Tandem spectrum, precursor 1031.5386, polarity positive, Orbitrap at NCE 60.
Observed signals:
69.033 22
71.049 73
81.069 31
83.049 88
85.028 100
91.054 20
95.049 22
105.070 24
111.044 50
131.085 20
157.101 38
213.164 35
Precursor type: [M+H-H2O]+
Neutral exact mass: 1048.5454
Give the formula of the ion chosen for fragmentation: C51H83O21+
Annotated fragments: 111.044 C6H7O2+; 85.028 C4H5O2+; 83.049 C5H7O+; 71.049 C4H7O+; 69.033 C4H5O+
Formula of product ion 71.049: C4H7O+
What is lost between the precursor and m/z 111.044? C45H76O19
Which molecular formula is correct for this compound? C51H84O22
What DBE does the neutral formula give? 10
Class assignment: Lipids and lipid-like molecules / Steroids and steroid derivatives
Pathway, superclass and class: Terpenoids / Steroids
Groups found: alcohol, methoxy, glycoside, steroid-type tetracycle
Annotated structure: COC1(CCC(C)COC2OC(CO)C(O)C(O)C2O)OC2CC3C4CC=C5CC(OC6OC(CO)C(OC7OC(CO)C(O)C7O)C(OC7OC(C)C(O)C(O)C7O)C6O)CCC5(C)C4CCC3(C)C2C1C
